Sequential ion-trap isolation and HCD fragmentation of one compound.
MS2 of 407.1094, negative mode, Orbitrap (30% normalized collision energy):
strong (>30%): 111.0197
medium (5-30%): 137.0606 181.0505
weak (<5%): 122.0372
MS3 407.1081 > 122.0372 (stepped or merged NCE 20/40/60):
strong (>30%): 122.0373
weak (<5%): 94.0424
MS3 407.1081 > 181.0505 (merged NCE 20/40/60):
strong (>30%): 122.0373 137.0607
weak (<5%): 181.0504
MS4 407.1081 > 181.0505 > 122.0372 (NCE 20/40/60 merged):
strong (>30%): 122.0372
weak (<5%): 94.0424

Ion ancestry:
C18H19N2O9- -(C11H13N2O7)-> C7H6O2-
C18H19N2O9- -(C9H10N2O5)-> C9H9O4- -(C2H3O2)-> C7H6O2-
What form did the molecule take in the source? [M-H]-. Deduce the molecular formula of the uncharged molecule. C18H20N2O9. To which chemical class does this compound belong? Nucleosides, nucleotides, and analogues / Pyrimidine nucleosides. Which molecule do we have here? Kipukasin H. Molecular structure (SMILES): COc1cc(O)cc(C)c1C(=O)OC1C(O)C(CO)OC1n1ccc(=O)[nH]c1=O. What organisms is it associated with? Aspergillus versicolor.
